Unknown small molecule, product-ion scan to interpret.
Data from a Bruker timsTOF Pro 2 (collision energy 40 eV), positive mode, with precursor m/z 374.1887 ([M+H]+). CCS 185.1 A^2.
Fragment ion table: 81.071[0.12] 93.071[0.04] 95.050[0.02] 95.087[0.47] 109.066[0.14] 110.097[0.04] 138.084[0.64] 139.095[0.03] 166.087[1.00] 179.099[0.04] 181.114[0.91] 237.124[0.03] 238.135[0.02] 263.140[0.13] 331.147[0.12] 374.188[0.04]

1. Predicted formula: C20H24FN3O3
2. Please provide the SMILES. O=C(CN1C(=O)CC2(CCCC2)C1=O)N1CCN(c2ccccc2F)CC1
